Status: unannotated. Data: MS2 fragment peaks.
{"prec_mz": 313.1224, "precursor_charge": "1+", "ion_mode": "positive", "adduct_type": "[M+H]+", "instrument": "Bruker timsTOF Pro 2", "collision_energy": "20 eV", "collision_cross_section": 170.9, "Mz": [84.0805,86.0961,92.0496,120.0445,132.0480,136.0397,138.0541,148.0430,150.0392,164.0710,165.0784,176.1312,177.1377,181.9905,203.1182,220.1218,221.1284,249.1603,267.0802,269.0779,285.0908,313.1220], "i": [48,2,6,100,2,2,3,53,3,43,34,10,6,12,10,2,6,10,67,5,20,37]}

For [M+H]+ the neutral molecule weighs 313.1224 - 1.0073 = 312.1151.
Even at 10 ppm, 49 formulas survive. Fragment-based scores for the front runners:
C13H18FN4O2P -0.1 ppm, 60%
C14H18ClFN4O -0.6 ppm, 51%
C12H14F2N6O2 +1.6 ppm, 78%
C14H20N2O4S +2.4 ppm, 85%
C15H13FN6O +5.2 ppm, 54%
The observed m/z 181.9905 matches C7H4NO3S+, which is contained in C14H20N2O4S and absent from C12H14F2N6O2.
The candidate C14H20N2O4S wins on explained fragment intensity; error +2.4 ppm, RDBE 6.
The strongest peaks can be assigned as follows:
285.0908 C12H17N2O4S+, loss of ethylene (C2H4)
267.0802 C12H15N2O3S+, loss of ethanol (C2H6O)
165.0784 C9H11NO2+, loss of C5H10NO2S
164.0710 C9H10NO2+, loss of C5H11NO2S
148.0430 C5H10NO2S+, loss of C9H11NO2
120.0445 C7H6NO+, loss of C7H15NO3S
84.0805 C5H10N+, loss of C9H11NO4S; tetrahydropyridinium (piperidine type)
Cleaved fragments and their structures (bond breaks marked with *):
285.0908 *OC(=O)c1cccc(NS(=O)(=O)N2CCCCC2)c1
267.0802 *C(=O)c1cccc(NS(=O)(=O)N2CCCCC2)c1
165.0784 *Nc1cccc(C(=O)OCC)c1
164.0710 *Nc1cccc(C(=O)OCC)c1
Annotation: CCOC(=O)c1cccc(NS(=O)(=O)N2CCCCC2)c1, C14H20N2O4S
